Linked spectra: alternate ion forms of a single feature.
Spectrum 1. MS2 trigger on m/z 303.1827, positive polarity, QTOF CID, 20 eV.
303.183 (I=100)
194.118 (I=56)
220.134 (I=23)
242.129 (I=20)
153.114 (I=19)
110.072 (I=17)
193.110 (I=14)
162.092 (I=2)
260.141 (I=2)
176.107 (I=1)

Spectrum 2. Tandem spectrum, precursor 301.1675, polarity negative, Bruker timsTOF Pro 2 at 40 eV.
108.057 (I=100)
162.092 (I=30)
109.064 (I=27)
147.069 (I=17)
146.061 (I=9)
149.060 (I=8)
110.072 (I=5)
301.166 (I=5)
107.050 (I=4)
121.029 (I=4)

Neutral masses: 302.1754 from 303.1827 as [M+H]+, 302.1748 from 301.1675 as [M-H]-.
Formula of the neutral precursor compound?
C16H22N4O2
Peak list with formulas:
from the [M+H]+ precursor, 242.129 C14H16N3O+, 220.134 C13H18NO2+, 194.118 C11H16NO2+, 153.114 C7H13N4+, 110.072 C5H8N3+
Structure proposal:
COc1cccc(C2CN(C(C)c3nc(C)n[nH]3)CCO2)c1
